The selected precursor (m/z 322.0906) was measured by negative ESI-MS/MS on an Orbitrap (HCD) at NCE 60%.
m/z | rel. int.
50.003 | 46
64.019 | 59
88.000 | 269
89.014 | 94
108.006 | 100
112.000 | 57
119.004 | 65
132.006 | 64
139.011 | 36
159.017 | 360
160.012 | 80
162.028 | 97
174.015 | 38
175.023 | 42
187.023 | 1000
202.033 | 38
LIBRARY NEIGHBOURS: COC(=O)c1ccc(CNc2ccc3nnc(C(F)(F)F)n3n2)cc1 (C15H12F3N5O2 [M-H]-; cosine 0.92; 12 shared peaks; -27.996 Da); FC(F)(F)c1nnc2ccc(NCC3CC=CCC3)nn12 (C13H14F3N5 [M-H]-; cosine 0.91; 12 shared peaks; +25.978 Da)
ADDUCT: [M-H]-
NEUTRAL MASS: 323.0994
FORMULA: C14H12F3N5O
PRECURSOR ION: C14H11F3N5O-
FRAGMENTS: 202.033 C6H3F3N5-, 187.023 C6H2F3N4-
GROUPS: alcohol, benzene ring, trifluoromethyl
SMILES: OC(CNc1ccc2nnc(C(F)(F)F)n2n1)c1ccccc1
NAME: 1-phenyl-2-{[3-(trifluoromethyl)-[1,2,4]triazolo[4,3-b]pyridazin-6-yl]amino}ethan-1-ol
